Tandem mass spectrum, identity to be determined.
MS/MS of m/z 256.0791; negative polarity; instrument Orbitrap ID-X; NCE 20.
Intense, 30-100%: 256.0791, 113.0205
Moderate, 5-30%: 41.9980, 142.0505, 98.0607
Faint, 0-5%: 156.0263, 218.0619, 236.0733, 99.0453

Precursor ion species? [M-H]-
Identify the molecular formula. C12H13F2NO3
Any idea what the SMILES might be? O=C(O)CCCCNC(=O)c1cc(F)ccc1F
